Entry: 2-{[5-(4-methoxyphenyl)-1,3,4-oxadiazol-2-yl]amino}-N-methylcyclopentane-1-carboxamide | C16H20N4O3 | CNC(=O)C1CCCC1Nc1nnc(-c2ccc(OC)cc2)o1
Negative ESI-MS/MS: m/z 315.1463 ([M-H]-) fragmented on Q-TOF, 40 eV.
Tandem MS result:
175.0502 5 C9H7N2O2-
166.0988 100
160.0275 5 C8H4N2O2-
147.0559 4 C8H7N2O-
135.0579 2 C7H7N2O-
132.0333 5 C7H4N2O-
132.0300 5
118.0303 3
104.0275 31
